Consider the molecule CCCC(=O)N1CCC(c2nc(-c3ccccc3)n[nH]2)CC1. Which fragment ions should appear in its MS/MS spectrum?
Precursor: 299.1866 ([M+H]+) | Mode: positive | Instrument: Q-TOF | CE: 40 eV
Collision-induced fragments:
dominant, above 30% of base peak: 229.145 [C13H17N4+],227.130 [C13H15N4+],212.119 [C13H14N3+]. intermediate, 5-30%: 172.088 [C10H10N3+],186.103 [C11H12N3+],146.072 [C8H8N3+],200.118 [C12H14N3+],82.065 [C5H8N+].
